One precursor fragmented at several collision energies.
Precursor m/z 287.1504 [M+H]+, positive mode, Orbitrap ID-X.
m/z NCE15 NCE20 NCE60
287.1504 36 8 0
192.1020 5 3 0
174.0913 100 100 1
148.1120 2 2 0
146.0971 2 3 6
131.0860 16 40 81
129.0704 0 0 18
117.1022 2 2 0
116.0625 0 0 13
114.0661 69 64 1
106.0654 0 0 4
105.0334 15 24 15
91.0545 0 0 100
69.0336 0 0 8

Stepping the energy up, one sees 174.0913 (C11H12NO+) lose its lead to 91.0545 (C7H7+).
Q: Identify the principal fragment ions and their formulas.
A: 174.0913 C11H12NO+, 131.0860 C10H11+, 129.0704 C10H9+, 116.0625 C9H8+, 114.0661 C4H8N3O+, 91.0545 C7H7+
Q: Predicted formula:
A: C15H18N4O2
Q: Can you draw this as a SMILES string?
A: Cc1nc(CNC(=O)N2CCCC2c2ccccc2)no1
